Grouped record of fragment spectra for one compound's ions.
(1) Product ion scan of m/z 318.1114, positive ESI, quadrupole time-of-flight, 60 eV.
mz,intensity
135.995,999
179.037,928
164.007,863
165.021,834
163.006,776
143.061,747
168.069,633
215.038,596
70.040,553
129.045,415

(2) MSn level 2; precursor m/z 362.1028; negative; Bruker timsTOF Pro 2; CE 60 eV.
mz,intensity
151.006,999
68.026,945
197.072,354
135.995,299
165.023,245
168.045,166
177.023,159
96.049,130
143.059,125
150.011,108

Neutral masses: 317.1041 from 318.1114 as [M+H]+, 317.1046 from 362.1028 as [M+HCOO]-.
{"formula": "C15H16ClN5O", "fragments": "from the [M+H]+ precursor, 179.037 C9H8ClN2+; 165.021 C8H6ClN2+; 163.006 C8H4ClN2+; 143.061 C9H7N2+; 135.995 C7H3ClN+", "smiles": "N#Cc1ccc(N2CCCC(O)(Cn3ccnn3)C2)cc1Cl", "name": "2-chloro-4-{3-hydroxy-3-[(1H-1,2,3-triazol-1-yl)methyl]piperidin-1-yl}benzonitrile"}
